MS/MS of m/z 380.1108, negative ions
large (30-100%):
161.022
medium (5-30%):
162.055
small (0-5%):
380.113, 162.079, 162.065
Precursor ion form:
[M-H]-
Empirical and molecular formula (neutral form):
C19H18F3NO4
Annotated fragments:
162.055 C9H8NO2-, 161.022 C7H4F3O-
What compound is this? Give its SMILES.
c1ccc(C(F)(F)F)c(OCC(O)COc2ccc3c(c2)NC(=O)CC3)c1
Instrument:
Bruker timsTOF Pro 2
Collision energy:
20 eV
CCS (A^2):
181.5
